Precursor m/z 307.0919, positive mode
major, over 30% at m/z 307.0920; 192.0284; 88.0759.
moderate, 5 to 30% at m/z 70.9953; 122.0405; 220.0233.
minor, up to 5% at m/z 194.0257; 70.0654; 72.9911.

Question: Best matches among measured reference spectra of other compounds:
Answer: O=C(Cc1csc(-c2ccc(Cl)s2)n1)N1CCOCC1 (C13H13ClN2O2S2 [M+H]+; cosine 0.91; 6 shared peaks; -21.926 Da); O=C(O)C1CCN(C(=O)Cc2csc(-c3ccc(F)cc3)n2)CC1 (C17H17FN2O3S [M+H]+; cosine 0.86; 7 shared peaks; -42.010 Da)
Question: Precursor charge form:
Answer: [M+H]+
Question: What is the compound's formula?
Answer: C15H15FN2O2S
Question: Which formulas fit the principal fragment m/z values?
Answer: 220.0233 C11H7FNOS+, 194.0257 C9H8NO2S+, 192.0284 C10H7FNS+, 88.0759 C4H10NO+, 70.0654 C4H8N+
Question: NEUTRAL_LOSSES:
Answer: C4H9NO (morpholine) to 220.0233
Question: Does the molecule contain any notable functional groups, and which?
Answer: amide; benzene ring; morpholine; thiazole; aryl fluoride
Question: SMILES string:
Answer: c1cc(F)cc(-c2nc(CC(=O)N3CCOCC3)cs2)c1
Question: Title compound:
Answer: 2-[2-(3-fluorophenyl)-1,3-thiazol-4-yl]-1-(morpholin-4-yl)ethan-1-one
Question: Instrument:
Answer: Bruker timsTOF Pro 2
Question: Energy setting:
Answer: 20/40/60 eV combined
Question: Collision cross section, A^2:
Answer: 169.9
